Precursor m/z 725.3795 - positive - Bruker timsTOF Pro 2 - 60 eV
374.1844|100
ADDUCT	[2M+Na]+
FORMULA	C21H25N3O2
FRAGMENTS	374.1844 C21H25N3NaO2+
